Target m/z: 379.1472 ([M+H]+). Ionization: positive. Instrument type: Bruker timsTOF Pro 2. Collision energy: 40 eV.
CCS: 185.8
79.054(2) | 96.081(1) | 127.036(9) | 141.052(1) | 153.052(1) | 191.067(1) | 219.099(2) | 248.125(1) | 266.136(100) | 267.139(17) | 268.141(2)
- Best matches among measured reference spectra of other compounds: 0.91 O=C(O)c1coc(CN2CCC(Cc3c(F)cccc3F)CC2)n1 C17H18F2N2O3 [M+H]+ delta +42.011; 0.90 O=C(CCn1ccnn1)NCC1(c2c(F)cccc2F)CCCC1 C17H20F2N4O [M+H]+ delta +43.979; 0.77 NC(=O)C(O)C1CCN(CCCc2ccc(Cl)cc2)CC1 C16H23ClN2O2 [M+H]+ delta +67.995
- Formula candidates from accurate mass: C14H26N4O4S2 (+1.0 ppm), C19H20F2N2O4 (+2.1 ppm), C9H21F3N8O3S (-2.7 ppm), C14H29ClF2N2OS2 (+5.6 ppm), C12H29ClFN4O2PS (-5.9 ppm); 127 CHNOPSFCl formulas within 10 ppm
- Top-ranked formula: C19H20F2N2O4
- Elemental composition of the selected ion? C19H21F2N2O4+
- Annotated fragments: 266.136 C15H18F2NO+; 127.036 C7H5F2+
- Functional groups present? carboxylic acid, alcohol, tertiary amine, benzene ring, piperidine, pyrrolidine, aryl fluoride
- Translate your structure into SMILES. o1cc(C(=O)O)nc1CN1C2CCC1CC(O)(Cc1ccc(F)cc1F)C2
